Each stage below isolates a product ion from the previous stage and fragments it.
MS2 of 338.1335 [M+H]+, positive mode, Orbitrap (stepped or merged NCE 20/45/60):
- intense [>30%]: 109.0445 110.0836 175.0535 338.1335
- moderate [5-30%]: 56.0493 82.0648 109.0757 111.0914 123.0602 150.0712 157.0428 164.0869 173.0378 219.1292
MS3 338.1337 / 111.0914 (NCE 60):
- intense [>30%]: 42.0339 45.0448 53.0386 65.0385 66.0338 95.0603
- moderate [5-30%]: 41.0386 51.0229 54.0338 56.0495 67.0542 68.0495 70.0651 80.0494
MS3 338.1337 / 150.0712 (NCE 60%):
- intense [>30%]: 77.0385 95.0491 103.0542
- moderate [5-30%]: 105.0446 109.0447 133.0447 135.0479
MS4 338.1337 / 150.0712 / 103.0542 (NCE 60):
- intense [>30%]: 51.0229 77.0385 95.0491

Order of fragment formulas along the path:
C16H21FN3O2S+, minus C10H10FNO2S gives C6H11N2+
C16H21FN3O2S+, minus C7H12N2O2S gives C9H9FN+, minus CH2FN gives C8H7+
Q: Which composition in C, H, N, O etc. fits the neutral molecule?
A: C16H20FN3O2S
Q: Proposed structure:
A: Cc1nn(C)c(C)c1S(=O)(=O)N(Cc1ccccc1F)C1CC1
